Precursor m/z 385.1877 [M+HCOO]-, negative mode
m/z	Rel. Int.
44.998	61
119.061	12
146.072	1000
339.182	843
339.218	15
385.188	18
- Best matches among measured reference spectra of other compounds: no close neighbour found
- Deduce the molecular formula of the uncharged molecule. C19H24N4O2
- Fragment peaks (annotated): 339.182 C19H23N4O2-; 146.072 C8H8N3-
- What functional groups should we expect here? urea; pyridine; imidazole
- Putative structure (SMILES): C1COC2C1C(NC(=O)Nc1cc(C)c3nccn3c1)C21CCCC1
- Instrument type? Orbitrap ID-X, MSn scans merged into one pseudo-MS2
- CE: stepped or merged NCE 15/20/40/60
